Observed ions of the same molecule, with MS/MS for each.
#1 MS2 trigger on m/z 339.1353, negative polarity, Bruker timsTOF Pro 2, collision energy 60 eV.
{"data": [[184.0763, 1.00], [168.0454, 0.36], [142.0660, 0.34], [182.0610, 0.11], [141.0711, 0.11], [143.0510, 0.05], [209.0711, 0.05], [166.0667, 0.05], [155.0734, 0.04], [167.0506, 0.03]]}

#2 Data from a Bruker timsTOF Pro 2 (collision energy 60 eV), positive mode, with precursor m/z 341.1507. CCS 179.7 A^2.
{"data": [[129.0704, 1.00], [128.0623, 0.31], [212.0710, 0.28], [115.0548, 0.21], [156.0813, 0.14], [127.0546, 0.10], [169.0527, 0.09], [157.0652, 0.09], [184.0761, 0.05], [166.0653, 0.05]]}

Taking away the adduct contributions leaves 340.1426 from 339.1353 as [M-H]-; 340.1434 from 341.1507 as [M+H]+.
1. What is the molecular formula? C19H20N2O4
2. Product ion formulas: from the [M-H]- precursor, 209.0711 C13H9N2O-, 184.0763 C12H10NO-, 182.0610 C12H8NO-, 168.0454 C11H6NO-, 142.0660 C10H8N-
3. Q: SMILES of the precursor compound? Cc1[nH]c(=O)c(C(=O)N2CCCC(C(=O)O)C2)cc1-c1ccccc1
